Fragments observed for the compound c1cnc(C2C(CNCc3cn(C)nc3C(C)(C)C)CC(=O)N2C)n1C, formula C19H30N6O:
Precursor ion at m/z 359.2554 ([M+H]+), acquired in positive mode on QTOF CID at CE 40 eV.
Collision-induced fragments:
abundant (>30%): 151.1236 [C9H15N2+]
less abundant (5-30%): 109.0764 [C6H9N2+], 97.0765 [C5H9N2+]
low abundance (<5%): 123.0922 [C7H11N2+]
Ion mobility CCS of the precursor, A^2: 190.3
